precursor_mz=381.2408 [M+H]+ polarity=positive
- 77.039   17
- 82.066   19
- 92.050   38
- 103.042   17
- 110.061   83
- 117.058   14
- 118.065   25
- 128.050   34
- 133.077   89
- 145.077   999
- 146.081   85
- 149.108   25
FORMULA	C21H28N6O
FRAGMENTS	145.077 C9H9N2+; 133.077 C8H9N2+; 110.061 C6H8NO+
SMILES	Cc1nn(C)c(C)c1C1C(CNCc2nc3ccccc3n2C)CC(=O)N1C
INSTRUMENT	Bruker timsTOF Pro 2
COLLISION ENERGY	60 eV
CCS	195.8
